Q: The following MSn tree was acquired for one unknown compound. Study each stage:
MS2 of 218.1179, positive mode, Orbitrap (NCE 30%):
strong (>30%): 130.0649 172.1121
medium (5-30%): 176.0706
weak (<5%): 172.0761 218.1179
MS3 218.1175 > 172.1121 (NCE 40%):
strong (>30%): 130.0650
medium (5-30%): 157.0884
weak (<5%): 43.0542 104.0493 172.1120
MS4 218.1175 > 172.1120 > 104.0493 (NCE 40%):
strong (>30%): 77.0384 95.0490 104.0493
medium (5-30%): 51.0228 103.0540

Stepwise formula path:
C13H16NO2+ -(CH2O2)-> C12H14N+
{"adduct": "[M+H]+", "formula": "C13H15NO2", "smiles": "CC(C)n1cc(CC(=O)O)c2ccccc21"}
